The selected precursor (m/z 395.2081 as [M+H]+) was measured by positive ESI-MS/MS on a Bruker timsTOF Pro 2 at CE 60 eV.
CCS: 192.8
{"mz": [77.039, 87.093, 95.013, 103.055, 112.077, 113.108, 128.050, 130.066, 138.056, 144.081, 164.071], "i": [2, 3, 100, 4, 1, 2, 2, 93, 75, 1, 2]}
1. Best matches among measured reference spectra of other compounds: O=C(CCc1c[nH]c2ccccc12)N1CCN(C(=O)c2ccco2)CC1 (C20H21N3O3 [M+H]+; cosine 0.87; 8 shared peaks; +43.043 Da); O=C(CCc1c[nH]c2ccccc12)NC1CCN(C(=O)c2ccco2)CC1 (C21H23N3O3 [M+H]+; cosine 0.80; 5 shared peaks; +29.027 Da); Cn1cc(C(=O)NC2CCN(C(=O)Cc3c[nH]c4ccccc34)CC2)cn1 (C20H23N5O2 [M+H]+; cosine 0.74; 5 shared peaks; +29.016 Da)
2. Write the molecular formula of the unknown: C22H26N4O3
3. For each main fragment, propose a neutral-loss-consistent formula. 138.056 C7H8NO2+, 130.066 C9H8N+, 95.013 C5H3O2+
4. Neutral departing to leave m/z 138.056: C15H19N3O
5. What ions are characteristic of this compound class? 130.066 = indolylmethyl (quinolinium)
6. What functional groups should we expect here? amide, tertiary amine, benzene ring, indole, piperazine, furan
7. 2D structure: c1coc(C(=O)NCCN2CCN(C(=O)CCc3c[nH]c4ccccc34)CC2)c1
